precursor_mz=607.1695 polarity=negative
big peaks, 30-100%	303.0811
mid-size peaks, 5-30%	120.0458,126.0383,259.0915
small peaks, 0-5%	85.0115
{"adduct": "[2M-H]-", "formula": "C15H16N2O3S", "smiles": "Cc1nc(C)c(CCNC(=O)c2cccc(C(=O)O)c2)s1", "instrument": "Bruker timsTOF Pro 2", "collision_energy": "20/40/60 eV combined", "ccs": "241.5"}
